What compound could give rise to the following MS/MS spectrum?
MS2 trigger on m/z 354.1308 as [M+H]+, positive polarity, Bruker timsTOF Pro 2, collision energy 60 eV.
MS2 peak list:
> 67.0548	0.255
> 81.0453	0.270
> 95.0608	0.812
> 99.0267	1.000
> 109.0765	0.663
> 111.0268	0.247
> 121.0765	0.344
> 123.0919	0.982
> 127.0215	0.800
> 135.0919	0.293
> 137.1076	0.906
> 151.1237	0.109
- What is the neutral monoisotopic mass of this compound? 353.1232
- Formula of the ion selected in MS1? C16H24N3O2S2+
- Annotate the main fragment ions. 137.1076 C8H13N2+, 123.0919 C7H11N2+, 99.0267 C5H7S+
- Ion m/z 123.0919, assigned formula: C7H11N2+
- Neutral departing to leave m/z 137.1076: C8H11NO2S2
- Identify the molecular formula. C16H23N3O2S2
- RDBE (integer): 7
- Groups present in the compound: sulfonamide, piperidine, thiophene, pyrazole
- Predicted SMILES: CCn1nccc1C1CCN(S(=O)(=O)c2cc(C)c(C)s2)CC1
